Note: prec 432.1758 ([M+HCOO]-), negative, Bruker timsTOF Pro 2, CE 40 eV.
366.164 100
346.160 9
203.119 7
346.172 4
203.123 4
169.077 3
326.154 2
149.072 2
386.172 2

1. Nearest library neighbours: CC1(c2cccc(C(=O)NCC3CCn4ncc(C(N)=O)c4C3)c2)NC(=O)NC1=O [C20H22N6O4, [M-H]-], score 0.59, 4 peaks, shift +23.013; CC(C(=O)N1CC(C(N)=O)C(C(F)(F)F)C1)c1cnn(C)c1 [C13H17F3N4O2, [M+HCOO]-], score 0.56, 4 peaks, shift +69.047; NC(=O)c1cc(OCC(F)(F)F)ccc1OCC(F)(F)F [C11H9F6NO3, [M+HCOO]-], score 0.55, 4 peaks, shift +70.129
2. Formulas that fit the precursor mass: C18H24F3N3O3 (+1.6 ppm), C18H27ClF5N (+6.1 ppm), C14H20F3N9O (+8.5 ppm); 81 CHNOPSFCl formulas within 10 ppm
3. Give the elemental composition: C18H24F3N3O3
4. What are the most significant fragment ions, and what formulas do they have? 366.164 C18H22F2N3O3-; 203.119 C12H15N2O-
5. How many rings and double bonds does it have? 7
6. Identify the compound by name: N-[1-(furan-2-carbonyl)piperidin-4-yl]-1-(2,2,2-trifluoroethyl)piperidine-3-carboxamide
7. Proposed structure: N(C(=O)C1CCCN(CC(F)(F)F)C1)C1CCN(C(=O)c2ccco2)CC1
